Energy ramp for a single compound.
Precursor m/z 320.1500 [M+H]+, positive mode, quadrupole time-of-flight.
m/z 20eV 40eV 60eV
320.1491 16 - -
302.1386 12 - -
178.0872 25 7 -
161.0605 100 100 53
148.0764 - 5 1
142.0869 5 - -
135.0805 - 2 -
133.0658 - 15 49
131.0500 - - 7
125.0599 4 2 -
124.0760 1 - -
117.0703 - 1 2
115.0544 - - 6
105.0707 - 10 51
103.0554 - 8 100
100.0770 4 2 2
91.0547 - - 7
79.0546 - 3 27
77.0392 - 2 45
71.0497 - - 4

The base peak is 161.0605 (C10H9O2+) when the collision energy is low and 103.0554 (C8H7+) when it is high.
Note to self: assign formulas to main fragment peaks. 302.1386 C17H20NO4+; 178.0872 C10H12NO2+; 161.0605 C10H9O2+; 133.0658 C9H9O+; 105.0707 C8H9+; 103.0554 C8H7+; 79.0546 C6H7+; 77.0392 C6H5+
Give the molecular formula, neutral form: C17H21NO5
Any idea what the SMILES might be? O=C(O)CC1(NC(=O)c2ccc3c(c2)CCOC3)CCOCC1
Which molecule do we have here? 2-[4-(3,4-dihydro-1H-2-benzopyran-6-amido)oxan-4-yl]acetic acid
